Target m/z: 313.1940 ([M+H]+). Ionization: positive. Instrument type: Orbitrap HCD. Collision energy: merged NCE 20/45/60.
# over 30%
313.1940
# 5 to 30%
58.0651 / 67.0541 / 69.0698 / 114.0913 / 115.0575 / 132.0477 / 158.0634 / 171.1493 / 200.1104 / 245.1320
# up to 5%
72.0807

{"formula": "C16H28N2O2S", "smiles": "O=C(CSC1CCCC1)N1CCCN(C2CCOC2)CC1"}
